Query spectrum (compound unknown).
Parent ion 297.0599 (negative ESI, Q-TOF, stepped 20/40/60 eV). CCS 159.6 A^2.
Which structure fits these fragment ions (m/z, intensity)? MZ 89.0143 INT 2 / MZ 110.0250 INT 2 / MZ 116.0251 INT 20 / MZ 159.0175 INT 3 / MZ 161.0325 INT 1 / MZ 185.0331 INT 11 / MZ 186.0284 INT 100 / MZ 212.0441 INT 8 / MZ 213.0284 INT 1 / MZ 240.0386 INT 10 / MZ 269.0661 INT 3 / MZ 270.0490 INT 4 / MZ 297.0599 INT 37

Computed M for [M-H]-: 297.0599 + 1.0073 = 298.0672
Of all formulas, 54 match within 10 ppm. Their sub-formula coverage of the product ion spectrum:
C10H14N6OS2 +0.4 ppm, 100%
C10H6N10O2 -1.2 ppm, 100%
C12H9F3N4O2 -2.0 ppm, 100%
C13H13F2N2O2P -3.7 ppm, 100%
Coverage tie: C12H9F3N4O2 and C10H6N10O2. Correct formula C12H9F3N4O2, mass error -2.0 ppm, RDBE 9.
Candidate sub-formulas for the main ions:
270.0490 C11H7F3N3O2-, loss of hydrogen cyanide (CHN)
269.0661 C11H8F3N4O-, loss of carbon monoxide (CO)
240.0386 C10H5F3N3O-, loss of C2H3NO
212.0441 C9H5F3N3-, loss of C3H3NO2
186.0284 C7H3F3N3-, loss of C5H5NO2
185.0331 C8H4F3N2-, loss of C4H4N2O2
159.0175 C6H2F3N2-, loss of C6H6N2O2
116.0251 C6H2N3-, loss of C6H6F3NO2
Q: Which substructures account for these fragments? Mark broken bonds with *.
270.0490 *c1ccc(C(F)(F)F)nc1NC1CC(=O)N(C)C1=O
212.0441 *CC(*)Nc1nc(C(F)(F)F)ccc1C#N
186.0284 *Nc1nc(C(F)(F)F)ccc1C#N
159.0175 *Nc1nc(C(F)(F)F)ccc1*
Structure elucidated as C1(Nc2nc(C(F)(F)F)ccc2C#N)CC(=O)N(C)C1=O; its formula is C12H9F3N4O2.
Stereochemistry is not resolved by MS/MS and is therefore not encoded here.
